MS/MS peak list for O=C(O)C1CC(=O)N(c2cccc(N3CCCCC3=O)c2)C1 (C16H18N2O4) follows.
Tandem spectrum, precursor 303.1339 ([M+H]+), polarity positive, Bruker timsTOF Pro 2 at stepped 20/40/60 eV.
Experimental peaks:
117.0575	3
121.0765	3
122.0604	3
130.0656	11
132.0770	2
133.0767	6
147.0923	4
159.0922	8
203.1185	47
257.1288	4
259.1083	2
285.1239	4
303.1347	100
